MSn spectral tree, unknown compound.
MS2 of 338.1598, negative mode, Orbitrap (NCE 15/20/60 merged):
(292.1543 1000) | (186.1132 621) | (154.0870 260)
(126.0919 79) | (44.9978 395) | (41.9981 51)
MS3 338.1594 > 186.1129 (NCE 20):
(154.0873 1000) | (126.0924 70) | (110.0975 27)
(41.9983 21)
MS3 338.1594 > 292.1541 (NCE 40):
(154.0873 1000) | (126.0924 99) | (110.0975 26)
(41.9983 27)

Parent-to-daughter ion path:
C17H24NO6- -(C8H8O3)-> C9H16NO3-
C17H24NO6- -(CH2O2)-> C16H22NO4-
{"adduct": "[M+HCOO]-", "formula": "C16H23NO4", "smiles": "C(CCC)CC(=O)NC(Cc1ccc(O)cc1)C(=O)OC", "name": "Defensamide"}
